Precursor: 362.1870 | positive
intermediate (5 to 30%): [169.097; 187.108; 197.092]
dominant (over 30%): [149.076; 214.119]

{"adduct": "[M+H]+", "formula": "C19H24FN3O3", "fragments": "214.119 C9H16N3O3+; 197.092 C9H13N2O3+; 169.097 C8H13N2O2+; 149.076 C10H10F+", "groups": "amide, imide, urea, benzene ring, aryl fluoride", "smiles": "CCC1(CC)NC(=O)N(CC(=O)NC2CCCc3ccc(F)cc32)C1=O", "instrument": "Orbitrap ID-X", "collision_energy": "NCE 15"}
